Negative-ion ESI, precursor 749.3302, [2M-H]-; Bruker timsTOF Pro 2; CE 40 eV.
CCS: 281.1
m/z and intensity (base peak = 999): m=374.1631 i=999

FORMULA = C21H21N5O2
PRECURSOR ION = C42H41N10O4-
RDBE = 14
